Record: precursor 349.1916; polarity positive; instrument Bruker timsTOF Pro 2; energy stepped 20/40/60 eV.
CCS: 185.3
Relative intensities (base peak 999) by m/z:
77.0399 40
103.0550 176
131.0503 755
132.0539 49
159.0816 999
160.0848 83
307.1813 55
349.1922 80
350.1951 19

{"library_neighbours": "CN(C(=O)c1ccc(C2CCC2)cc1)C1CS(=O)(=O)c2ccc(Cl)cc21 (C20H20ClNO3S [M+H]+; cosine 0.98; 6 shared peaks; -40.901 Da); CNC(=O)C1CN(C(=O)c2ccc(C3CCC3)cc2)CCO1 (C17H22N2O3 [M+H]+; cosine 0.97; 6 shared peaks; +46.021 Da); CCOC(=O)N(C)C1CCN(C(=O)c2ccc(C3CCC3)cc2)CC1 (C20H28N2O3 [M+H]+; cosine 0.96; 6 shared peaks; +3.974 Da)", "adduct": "[M+H]+", "neutral_mass": "348.1838", "candidate_formulas": "C9H23F3N8O3 (-0.6 ppm), C22H24N2O2 (+1.6 ppm), C20H29O3P (-3.2 ppm), C12H25FN8OS (-3.7 ppm), C17H22F2N6 (-8.8 ppm); 42 CHNOPSFCl formulas within 10 ppm", "formula": "C22H24N2O2", "fragments": "307.1813 C20H23N2O+; 159.0816 C11H11O+; 131.0503 C9H7O+; 103.0550 C8H7+; 77.0399 C6H5+", "neutral_losses": "C2H2O (ketene) to 307.1813", "smiles": "CC(=O)N1CCCN(C(=O)c2ccc(C3CCC3)cc2)c2ccccc21"}
